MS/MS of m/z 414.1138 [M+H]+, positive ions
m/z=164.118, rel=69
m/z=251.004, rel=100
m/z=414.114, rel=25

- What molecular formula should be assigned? C20H20ClN5OS
- Main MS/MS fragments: 251.004 C11H8ClN2OS+, 164.118 C9H14N3+
- Structure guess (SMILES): O=C(Cc1csc(Nc2cccc(Cl)c2)n1)N1CCN(c2ccccn2)CC1
- Which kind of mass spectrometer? Orbitrap ID-X
- CE: NCE 20
